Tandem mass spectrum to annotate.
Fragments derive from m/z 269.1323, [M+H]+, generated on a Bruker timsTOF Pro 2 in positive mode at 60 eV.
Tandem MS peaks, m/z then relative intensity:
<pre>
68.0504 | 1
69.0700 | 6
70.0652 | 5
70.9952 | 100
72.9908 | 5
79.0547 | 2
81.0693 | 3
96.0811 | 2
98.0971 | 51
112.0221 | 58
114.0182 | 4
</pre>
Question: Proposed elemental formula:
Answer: C13H20N2O2S
Question: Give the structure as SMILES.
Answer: COCC1CCN(C(=O)Cc2csc(C)n2)CC1
